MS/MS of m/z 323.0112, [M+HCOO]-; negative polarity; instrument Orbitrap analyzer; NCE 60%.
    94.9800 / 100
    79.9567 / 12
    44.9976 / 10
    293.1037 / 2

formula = C6H14O8S2
class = Organic acids and derivatives > Organic sulfonic acids and derivatives > Organosulfonic acids and derivatives
groups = alcohol
smiles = CS(=O)(=O)OCC(O)C(O)COS(C)(=O)=O
name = Treosulfan
